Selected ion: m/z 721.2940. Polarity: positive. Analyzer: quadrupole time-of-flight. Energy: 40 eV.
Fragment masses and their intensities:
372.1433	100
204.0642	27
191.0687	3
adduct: [2M+Na]+
formula: C18H23NO6
fragments: 204.0642 C9H11NNaO3+; 191.0687 C9H12NaO3+
groups: carboxylic acid; ester; amide; methoxy; benzene ring
smiles: c1(C(=O)OC)cc(OC)ccc1NC(=O)CC1(C(=O)O)CCCCC1
